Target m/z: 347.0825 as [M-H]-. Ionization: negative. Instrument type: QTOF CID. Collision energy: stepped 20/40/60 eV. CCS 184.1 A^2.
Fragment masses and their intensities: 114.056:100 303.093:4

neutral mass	348.0892
formula	C15H16N4O4S
fragments	303.093 C14H15N4O2S-, 114.056 C5H8NO2-
smiles	COc1ccccc1-c1nnc(NC(=O)N2CCC(C(=O)O)C2)s1
